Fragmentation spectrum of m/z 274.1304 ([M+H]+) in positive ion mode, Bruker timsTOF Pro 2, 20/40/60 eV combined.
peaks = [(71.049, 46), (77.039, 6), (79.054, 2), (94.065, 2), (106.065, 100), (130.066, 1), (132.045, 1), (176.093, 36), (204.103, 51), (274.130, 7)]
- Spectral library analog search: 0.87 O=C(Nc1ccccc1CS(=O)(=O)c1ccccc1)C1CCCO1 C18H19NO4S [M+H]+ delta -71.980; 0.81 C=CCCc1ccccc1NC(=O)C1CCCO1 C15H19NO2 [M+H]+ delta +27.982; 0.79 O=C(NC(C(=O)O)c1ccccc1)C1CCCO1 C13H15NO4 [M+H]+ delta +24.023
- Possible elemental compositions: C13H15N5O2 (+2.0 ppm), C10H16FN5O3 (-2.2 ppm), C11H20N3O3P (-4.0 ppm), C12H20ClN3O2 (-4.7 ppm); 17 CHNOPSFCl formulas within 10 ppm
- Chemical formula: C13H15N5O2
- Formula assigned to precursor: C13H16N5O2+
- Give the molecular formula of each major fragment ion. 204.103 C12H14NO2+, 176.093 C8H10N5+, 106.065 C7H8N+, 77.039 C6H5+, 71.049 C4H7O+
- Molecular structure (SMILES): O=C(Nc1ccc(Cc2nnn[nH]2)cc1)C1CCCO1
